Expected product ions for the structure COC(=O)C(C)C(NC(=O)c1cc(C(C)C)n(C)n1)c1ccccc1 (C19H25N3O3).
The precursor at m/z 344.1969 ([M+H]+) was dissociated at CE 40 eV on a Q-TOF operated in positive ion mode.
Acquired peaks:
77.0388 (4), 91.0551 (6), 117.0707 (7), 121.0656 (99), 145.0653 (2), 151.0875 (100)
